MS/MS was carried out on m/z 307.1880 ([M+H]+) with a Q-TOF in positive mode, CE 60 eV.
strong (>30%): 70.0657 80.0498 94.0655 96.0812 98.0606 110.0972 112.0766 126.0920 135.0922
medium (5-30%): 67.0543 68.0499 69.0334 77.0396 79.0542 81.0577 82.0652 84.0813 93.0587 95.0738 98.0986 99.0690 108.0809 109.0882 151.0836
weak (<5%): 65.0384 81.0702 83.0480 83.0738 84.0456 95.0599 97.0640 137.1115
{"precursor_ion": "C14H23N6O2+", "fragments": "135.0922 C8H11N2+; 112.0766 C6H10NO+; 110.0972 C7H12N+; 98.0606 C5H8NO+; 96.0812 C6H10N+", "formula": "C14H22N6O2", "rdbe": "7", "smiles": "CC(C)c1nc(CN2CCCC(O)(Cn3ccnn3)C2)no1"}
